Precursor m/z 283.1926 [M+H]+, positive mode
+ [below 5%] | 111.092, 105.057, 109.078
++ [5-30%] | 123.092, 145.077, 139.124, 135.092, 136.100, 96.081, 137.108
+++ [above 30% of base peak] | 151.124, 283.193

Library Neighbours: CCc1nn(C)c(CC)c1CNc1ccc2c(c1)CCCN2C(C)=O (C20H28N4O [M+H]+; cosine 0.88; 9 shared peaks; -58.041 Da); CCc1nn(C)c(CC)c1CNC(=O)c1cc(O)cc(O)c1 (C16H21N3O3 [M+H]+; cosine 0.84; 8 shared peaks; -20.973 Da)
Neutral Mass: 282.1844
Formula: C17H22N4
Smiles: CCc1nn(C)c(CC)c1CNc1ccc(CC#N)cc1
Instrument: Bruker timsTOF Pro 2
Collision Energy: stepped 20/40/60 eV
Ccs: 170.4
